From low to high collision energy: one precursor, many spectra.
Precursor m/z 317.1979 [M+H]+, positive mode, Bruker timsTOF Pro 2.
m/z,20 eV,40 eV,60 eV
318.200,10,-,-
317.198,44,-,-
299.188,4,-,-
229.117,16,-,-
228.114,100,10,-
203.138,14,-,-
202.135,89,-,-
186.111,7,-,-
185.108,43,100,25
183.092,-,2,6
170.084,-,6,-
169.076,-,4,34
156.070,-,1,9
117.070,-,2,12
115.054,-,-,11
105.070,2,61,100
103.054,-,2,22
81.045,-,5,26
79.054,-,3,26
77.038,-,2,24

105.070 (C8H9+) becomes the base peak at high energy, while 228.114 (C13H14N3O+) holds that role at low energy.
formula: C17H24N4O2
smiles: CC(C)(O)CNC(=O)NCc1nccn1CCc1ccccc1
name: 3-(2-hydroxy-2-methylpropyl)-1-{[1-(2-phenylethyl)-1H-imidazol-2-yl]methyl}urea
